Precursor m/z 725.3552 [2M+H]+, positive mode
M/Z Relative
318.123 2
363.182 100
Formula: C21H22N4O2
Precursor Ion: C42H45N8O4+
Fragments: 363.182 C21H23N4O2+
Smiles: CCNC(=O)c1cccc(CNC(=O)c2cnc(C)n2-c2ccccc2)c1
Name: N-{[3-(ethylcarbamoyl)phenyl]methyl}-2-methyl-1-phenyl-1H-imidazole-5-carboxamide
Instrument: Bruker timsTOF Pro 2
Collision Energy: 40 eV
Ccs: 269.9
